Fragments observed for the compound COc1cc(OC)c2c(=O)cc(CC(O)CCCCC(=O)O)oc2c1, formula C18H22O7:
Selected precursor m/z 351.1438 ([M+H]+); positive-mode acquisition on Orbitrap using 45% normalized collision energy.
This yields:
Tall (>30%): [291.1229 [C16H19O5+]]
Medium (5-30%): [167.0343, 181.0498, 219.0656 [C12H11O4+], 220.0734 [C12H12O4+], 289.1436 [C17H21O4+], 315.1228 [C18H19O5+], 351.1436 [C18H23O7+]]
